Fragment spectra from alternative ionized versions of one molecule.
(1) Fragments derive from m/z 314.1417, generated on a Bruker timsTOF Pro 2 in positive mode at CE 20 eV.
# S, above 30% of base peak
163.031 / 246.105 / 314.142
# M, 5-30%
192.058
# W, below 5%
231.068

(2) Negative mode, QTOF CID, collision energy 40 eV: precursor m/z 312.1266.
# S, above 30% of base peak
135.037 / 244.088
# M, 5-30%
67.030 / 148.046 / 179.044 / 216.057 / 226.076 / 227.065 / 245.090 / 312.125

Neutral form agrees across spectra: 313.1344 from 314.1417 as [M+H]+, 313.1339 from 312.1266 as [M-H]-.
Formula	C16H16FN5O
Fragments	from the [M+H]+ precursor, 246.105 C13H13FN3O+; 192.058 C9H7FN3O+; 163.031 C8H4FN2O+
Smiles	O=C(c1cc(F)cc2[nH]cnc12)N1CCCC(n2ccnc2)C1
